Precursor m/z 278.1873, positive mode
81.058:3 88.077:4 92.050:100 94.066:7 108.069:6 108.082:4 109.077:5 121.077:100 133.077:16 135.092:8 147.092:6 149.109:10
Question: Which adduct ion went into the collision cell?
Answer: [M+H]+
Question: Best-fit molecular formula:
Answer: C15H23N3O2
Question: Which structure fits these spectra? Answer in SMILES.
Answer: CCOC(=O)CN1CCCN(c2cc(C)ccn2)CC1
Question: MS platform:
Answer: Bruker timsTOF Pro 2
Question: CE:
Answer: 60 eV
